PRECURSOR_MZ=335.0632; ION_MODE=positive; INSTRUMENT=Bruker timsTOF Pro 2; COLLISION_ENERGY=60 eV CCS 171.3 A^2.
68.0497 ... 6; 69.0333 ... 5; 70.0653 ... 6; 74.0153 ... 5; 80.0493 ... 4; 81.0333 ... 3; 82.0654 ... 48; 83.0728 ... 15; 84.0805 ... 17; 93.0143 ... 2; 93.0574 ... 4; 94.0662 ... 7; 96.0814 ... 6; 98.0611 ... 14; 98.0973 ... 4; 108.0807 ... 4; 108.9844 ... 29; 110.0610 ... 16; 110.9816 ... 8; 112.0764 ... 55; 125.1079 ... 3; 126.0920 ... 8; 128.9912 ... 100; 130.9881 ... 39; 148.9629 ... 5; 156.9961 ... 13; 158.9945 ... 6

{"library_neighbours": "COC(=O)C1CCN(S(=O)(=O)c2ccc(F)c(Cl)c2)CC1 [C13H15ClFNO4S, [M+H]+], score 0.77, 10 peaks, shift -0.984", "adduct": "[M+H]+", "formula": "C13H16ClFN2O3S", "fragments": "112.0764 C6H10NO+, 108.9844 C6H2Cl+, 84.0805 C5H10N+, 83.0728 C5H9N+, 82.0654 C5H8N+", "smiles": "CN1CCC(CNS(=O)(=O)c2cc(F)cc(Cl)c2)CC1=O", "name": "3-chloro-5-fluoro-N-[(1-methyl-2-oxopiperidin-4-yl)methyl]benzene-1-sulfonamide"}
